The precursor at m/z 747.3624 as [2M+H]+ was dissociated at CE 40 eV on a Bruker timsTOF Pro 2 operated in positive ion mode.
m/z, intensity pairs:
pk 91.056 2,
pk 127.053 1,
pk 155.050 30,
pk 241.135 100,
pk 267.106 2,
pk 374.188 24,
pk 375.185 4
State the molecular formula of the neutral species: C23H23N3O2. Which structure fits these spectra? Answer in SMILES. C1CN(C(=O)NCc2ccccc2)CCN1C(=O)c1ccc2ccccc2c1.
